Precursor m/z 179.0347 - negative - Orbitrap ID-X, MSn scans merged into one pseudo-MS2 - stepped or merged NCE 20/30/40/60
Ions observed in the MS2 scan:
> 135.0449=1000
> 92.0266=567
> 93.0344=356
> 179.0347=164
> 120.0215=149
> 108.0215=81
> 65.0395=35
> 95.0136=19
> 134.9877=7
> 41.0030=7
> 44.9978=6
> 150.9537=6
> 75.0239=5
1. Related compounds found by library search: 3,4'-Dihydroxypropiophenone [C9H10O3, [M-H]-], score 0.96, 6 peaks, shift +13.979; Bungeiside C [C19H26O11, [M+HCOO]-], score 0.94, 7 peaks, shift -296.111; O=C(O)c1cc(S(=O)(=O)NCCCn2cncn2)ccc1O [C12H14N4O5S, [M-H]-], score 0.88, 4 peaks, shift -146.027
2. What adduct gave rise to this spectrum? [M-H]-
3. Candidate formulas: C7H10F2OS (-0.4 ppm), C9H8O4 (-1.6 ppm), C4H9ClN4O2 (+3.2 ppm)
4. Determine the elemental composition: C9H8O4
5. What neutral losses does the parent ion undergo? CO2 (carbon dioxide) to 135.0449
6. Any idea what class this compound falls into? Organooxygen compounds / Carbonyl compounds
7. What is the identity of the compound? 5-Acetylsalicylic acid
8. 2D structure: O=C(O)c1cc(C(C)=O)ccc1O
